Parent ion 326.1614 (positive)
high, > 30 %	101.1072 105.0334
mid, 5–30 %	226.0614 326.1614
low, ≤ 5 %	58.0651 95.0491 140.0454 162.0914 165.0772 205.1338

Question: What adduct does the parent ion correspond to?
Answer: [M+H]+
Question: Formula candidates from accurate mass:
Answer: C17H19N5O2 (+0.8 ppm), C17H27NOS2 (+2.2 ppm), C15H24N3O3P (-4.3 ppm); 16 CHNOPSFCl formulas within 5 ppm
Question: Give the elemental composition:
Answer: C17H19N5O2
Question: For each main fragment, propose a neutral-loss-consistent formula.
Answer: 105.0334 C7H5O+, 101.1072 C5H13N2+
Question: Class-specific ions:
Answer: 105.0334 = benzoyl
Question: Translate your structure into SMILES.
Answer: O=C(c1nccnc1N)N1CCCN(C(=O)c2ccccc2)CC1
Question: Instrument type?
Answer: Orbitrap ID-X
Question: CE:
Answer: 30% (normalized)
